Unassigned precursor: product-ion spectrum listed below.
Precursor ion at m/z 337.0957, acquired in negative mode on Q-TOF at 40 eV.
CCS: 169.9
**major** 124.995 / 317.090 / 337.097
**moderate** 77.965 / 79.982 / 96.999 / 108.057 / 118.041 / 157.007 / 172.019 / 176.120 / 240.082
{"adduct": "[M-H]-", "formula": "C12H17F3N4O2S", "rdbe": "5", "groups": "tertiary amine, aniline nitrogen, sulfonamide, pyridine, pyrrolidine, trifluoromethyl", "smiles": "NS(=O)(=O)c1cccnc1NCC1CCN(CC(F)(F)F)C1", "name": "2-({[1-(2,2,2-trifluoroethyl)pyrrolidin-3-yl]methyl}amino)pyridine-3-sulfonamide"}
